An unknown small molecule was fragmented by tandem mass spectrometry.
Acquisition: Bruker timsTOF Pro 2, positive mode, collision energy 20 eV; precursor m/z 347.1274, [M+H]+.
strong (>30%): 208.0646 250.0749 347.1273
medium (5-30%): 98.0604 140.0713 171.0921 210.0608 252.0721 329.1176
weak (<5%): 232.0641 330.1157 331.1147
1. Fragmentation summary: 329.1176 C17H18ClN4O+, 250.0749 C12H13ClN3O+, 232.0641 C12H11ClN3+, 208.0646 C10H11ClN3+, 140.0713 C7H10NO2+, 98.0604 C5H8NO+
2. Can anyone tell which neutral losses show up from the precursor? H2O (water) to 329.1176
3. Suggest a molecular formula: C17H19ClN4O2
4. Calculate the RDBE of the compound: 10
5. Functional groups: amide, lactam, benzene ring, pyrazole, aryl chloride
6. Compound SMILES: n1cc(NC(=O)CC2CCCC(=O)N2)c(C)n1-c1cccc(Cl)c1
